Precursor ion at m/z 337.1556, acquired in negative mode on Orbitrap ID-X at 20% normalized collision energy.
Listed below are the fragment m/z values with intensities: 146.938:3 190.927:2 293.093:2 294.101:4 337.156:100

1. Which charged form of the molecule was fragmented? [M-H]-
2. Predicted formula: C20H22N2O3
3. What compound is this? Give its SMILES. CC(=O)N1CCc2ccc(NC(=O)c3ccc(OC(C)C)cc3)cc21
